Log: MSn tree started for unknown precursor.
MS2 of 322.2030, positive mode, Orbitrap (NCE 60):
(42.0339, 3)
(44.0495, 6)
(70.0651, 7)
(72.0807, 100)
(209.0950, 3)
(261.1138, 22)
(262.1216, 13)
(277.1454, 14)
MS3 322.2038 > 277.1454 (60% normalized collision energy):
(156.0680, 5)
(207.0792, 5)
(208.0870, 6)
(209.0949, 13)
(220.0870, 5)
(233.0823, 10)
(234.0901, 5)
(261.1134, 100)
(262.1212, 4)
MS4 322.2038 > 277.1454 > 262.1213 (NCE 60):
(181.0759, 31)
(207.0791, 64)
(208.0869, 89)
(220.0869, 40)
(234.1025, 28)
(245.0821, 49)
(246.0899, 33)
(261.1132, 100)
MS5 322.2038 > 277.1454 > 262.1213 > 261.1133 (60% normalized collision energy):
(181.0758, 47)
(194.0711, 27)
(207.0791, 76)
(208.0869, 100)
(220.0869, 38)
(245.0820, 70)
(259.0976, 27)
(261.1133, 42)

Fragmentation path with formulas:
C19H24N5+ -(C2H7N)-> C17H17N4+ -(CH3)-> C16H14N4+ -(H)-> C16H13N4+
adduct	[M+H]+
formula	C19H23N5
smiles	CC(C)c1cc(NCCN(C)C)n2c(nc3ccccc32)c1C#N
